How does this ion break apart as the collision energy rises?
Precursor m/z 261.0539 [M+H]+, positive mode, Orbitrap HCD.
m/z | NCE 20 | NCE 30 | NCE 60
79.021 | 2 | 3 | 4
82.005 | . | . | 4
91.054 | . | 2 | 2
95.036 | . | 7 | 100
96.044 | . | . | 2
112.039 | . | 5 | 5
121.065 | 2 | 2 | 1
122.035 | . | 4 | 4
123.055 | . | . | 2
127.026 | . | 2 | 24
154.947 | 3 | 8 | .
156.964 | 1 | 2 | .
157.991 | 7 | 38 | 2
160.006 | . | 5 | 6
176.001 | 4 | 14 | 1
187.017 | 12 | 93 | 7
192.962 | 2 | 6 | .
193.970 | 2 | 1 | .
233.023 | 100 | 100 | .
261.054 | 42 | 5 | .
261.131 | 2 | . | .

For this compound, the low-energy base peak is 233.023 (C7H9N2O5S+) and the high-energy base peak is 95.036 (C5H5NO+).
{"fragments": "233.023 C7H9N2O5S+, 187.017 C6H7N2O3S+, 157.991 C5H4NO3S+, 95.036 C5H5NO+", "formula": "C9H12N2O5S", "smiles": "CCOc1ccc(S(=O)(=O)NCC(=O)O)cn1"}
